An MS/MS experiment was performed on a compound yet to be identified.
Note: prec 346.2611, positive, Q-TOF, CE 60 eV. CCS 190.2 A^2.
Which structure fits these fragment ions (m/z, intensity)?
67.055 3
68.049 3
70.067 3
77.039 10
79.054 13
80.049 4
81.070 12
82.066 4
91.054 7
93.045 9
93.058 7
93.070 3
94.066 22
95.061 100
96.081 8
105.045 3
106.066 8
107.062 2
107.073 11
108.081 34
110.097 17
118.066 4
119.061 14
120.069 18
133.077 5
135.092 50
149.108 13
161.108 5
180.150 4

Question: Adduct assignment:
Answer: [M+H]+
Question: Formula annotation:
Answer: C19H31N5O
Question: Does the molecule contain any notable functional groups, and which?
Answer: tertiary amine, urea, piperidine, pyrazole
Question: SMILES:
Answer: C1(c2cnn(C)c2)C(CN(C)C(=O)NC2C=CCCC2)CCCN1C
Question: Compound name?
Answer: 1-(cyclohex-2-en-1-yl)-3-methyl-3-{[(2R,3S)-1-methyl-2-(1-methyl-1H-pyrazol-4-yl)piperidin-3-yl]methyl}urea
